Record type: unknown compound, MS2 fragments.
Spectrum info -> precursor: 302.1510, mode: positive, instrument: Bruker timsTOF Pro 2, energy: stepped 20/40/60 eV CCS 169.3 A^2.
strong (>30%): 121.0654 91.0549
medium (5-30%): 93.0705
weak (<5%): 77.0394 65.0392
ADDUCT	[M+H]+
NEUTRAL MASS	301.1426
PRECURSOR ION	C16H20N3O3+
FRAGMENTS	121.0654 C8H9O+, 93.0705 C7H9+, 91.0549 C7H7+
DIAGNOSTIC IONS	91.0549 = benzyl/tropylium
FORMULA	C16H19N3O3
RDBE	9
SMILES	COc1ccccc1CN(CCO)C(=O)c1ccc(C)nn1
